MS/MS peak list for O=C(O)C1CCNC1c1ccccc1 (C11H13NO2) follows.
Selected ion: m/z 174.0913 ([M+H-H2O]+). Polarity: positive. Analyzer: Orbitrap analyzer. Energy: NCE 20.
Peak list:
69.0334 19%, 91.0542 22%, 106.0651 16%, 129.0699 44%,
131.0855 61%, 146.0965 9%, 156.0808 22%, 174.0915 100%
